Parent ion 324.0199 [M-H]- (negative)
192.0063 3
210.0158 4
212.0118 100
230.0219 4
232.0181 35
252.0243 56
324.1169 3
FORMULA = C11H5F6N3O2
SMILES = O=C(O)c1nnn(-c2ccc(C(F)(F)F)cc2)c1C(F)(F)F
NAME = 5-(trifluoromethyl)-1-[4-(trifluoromethyl)phenyl]-1H-1,2,3-triazole-4-carboxylic acid
INSTRUMENT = Orbitrap ID-X
COLLISION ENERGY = NCE 30%
